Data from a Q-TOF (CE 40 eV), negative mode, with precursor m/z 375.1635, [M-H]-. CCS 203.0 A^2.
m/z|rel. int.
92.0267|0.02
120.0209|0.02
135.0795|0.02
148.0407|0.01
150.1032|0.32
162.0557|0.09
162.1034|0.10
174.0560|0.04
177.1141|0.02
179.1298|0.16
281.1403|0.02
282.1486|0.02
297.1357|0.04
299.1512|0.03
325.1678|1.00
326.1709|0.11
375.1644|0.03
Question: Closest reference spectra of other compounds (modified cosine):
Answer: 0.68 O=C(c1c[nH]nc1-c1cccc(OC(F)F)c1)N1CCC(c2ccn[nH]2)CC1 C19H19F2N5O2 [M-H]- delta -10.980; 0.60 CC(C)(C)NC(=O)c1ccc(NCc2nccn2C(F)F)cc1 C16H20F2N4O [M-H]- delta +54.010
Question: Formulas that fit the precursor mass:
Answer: C15H27F3O7 (-0.3 ppm), C19H22F2N4O2 (-0.8 ppm), C20H26FN2O2P (-2.2 ppm), C14H20N10O3 (-3.2 ppm), C12H25N8O4P (-7.6 ppm); 86 CHNOPSFCl formulas within 10 ppm
Question: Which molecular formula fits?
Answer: C19H22F2N4O2
Question: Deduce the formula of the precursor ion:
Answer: C19H21F2N4O2-
Question: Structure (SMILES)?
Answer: CCc1nc(C2CCN(C(=O)c3ccc(OC4CC4(F)F)cc3)CC2)n[nH]1
